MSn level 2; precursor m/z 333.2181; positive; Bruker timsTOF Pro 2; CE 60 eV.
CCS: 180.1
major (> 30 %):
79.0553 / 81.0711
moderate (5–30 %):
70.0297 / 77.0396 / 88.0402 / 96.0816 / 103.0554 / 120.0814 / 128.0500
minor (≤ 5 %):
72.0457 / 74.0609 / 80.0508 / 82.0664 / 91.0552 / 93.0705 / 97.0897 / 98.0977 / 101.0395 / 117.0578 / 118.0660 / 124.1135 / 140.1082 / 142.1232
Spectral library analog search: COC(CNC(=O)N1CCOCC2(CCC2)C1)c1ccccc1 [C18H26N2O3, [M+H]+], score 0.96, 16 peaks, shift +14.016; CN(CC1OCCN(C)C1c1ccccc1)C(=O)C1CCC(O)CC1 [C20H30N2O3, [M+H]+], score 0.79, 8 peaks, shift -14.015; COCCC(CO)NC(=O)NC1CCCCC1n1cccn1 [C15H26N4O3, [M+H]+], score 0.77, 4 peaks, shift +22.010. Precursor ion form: [M+H]+. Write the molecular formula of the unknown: C19H28N2O3. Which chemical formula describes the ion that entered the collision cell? C19H29N2O3+. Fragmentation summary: 128.0500 C9H6N+; 120.0814 C8H10N+; 103.0554 C8H7+; 96.0816 C6H10N+; 88.0402 C3H6NO2+; 81.0711 C6H9+; 79.0553 C6H7+; 77.0396 C6H5+. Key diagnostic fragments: 91.0552 = benzyl/tropylium; 77.0396 = phenyl. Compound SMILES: C1CN(C(=O)NCC(OCC)c2ccccc2)CC2(CCC2)CO1.
